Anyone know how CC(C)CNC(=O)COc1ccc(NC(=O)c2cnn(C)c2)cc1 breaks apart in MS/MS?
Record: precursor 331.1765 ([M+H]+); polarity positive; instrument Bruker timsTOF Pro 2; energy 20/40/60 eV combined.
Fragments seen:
109.0399:100 123.0919:3 217.0849:10 230.0933:7 258.0874:7 331.1768:38
Ion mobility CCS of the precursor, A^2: 179.9
